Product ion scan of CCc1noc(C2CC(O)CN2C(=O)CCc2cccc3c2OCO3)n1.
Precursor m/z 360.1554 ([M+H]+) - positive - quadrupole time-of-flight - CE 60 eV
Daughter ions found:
above 30% of base peak: 135.0447 86.0611
5-30%: 91.0549 77.0395 68.0505 79.0553 105.0341 119.0500 149.0603
below 5%: 131.0498
Ion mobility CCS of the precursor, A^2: 175.4
